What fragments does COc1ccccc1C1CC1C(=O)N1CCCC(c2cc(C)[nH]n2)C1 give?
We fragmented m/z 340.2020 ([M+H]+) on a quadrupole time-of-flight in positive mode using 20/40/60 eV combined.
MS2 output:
91.0545 226
95.0605 95
97.0764 152
115.0545 158
131.0495 180
132.0572 138
137.1074 101
144.0570 88
147.0811 268
149.1075 85
160.0523 645
164.1183 68
166.1343 960
175.0758 329
192.1133 92
340.2026 999
CCS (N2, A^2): 187.5
